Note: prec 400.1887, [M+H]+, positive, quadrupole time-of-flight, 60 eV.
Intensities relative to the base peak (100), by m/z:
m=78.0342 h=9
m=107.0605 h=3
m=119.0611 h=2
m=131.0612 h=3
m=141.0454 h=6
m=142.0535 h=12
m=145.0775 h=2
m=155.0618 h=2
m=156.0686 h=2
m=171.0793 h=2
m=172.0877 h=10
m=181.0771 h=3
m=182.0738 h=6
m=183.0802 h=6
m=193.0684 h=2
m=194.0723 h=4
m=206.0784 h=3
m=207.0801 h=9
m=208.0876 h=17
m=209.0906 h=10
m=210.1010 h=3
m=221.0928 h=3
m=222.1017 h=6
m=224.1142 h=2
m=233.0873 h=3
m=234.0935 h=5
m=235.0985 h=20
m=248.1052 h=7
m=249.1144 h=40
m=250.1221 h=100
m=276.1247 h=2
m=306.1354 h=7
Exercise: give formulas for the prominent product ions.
249.1144 C15H13N4+; 235.0985 C14H11N4+; 172.0877 C10H10N3+
Determine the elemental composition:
C22H21N7O
Resolved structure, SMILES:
Cc1nn(-c2ccccn2)c2nc(C3CC3)cc(C(=O)N3CC(n4cccn4)C3)c12
